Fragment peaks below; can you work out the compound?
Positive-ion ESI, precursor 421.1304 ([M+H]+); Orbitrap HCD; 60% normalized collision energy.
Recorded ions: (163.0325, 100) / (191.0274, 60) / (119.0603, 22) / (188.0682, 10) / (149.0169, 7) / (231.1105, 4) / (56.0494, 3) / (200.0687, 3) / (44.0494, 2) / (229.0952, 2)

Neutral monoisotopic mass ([M+H]+): 421.1304 - 1.0073 = 420.1231 Da
Of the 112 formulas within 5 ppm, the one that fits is C20H19F3N4OS (-0.1 ppm, RDBE 12).
Fragment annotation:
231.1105 C11H14F3N2+, loss of C9H6N2OS
191.0274 C9H7N2OS+, loss of C11H13F3N2
188.0682 C9H9F3N+, loss of C11H11N3OS
163.0325 C8H7N2S+, loss of C12H13F3N2O
149.0169 C7H5N2S+, loss of C13H15F3N2O
119.0603 C7H7N2+, loss of C13H13F3N2OS
Putative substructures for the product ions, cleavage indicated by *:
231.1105 *N1CCN(c2cccc(C(F)(F)F)c2)CC1
191.0274 *C(=O)CSc1nc2ccccc2[nH]1
163.0325 *CSc1nc2ccccc2[nH]1
149.0169 *Sc1nc2ccccc2[nH]1
Candidate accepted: C1CN(C(=O)CSc2nc3ccccc3[nH]2)CCN1c1cccc(C(F)(F)F)c1, C20H19F3N4OS.
